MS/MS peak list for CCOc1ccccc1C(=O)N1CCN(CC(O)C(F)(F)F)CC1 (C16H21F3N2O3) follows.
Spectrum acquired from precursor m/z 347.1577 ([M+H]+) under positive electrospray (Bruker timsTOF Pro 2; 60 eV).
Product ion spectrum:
Strong (above 30% of base peak): m/z 121.0290
Medium (5-30%): m/z 77.0391,91.0545,93.0340,93.0704,103.0547,121.0657,131.0499
